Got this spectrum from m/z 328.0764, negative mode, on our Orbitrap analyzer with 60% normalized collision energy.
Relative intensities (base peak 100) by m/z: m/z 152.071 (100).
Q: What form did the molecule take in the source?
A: [M-H]-
Q: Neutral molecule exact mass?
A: 329.0834
Q: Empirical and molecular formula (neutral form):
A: C16H15N3O3S
Q: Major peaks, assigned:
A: 152.071 C8H10NO2-
Q: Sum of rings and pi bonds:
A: 11
Q: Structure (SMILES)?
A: o1cc(C(=O)Nc2ccc3ncsc3c2)nc1C1CCOCC1
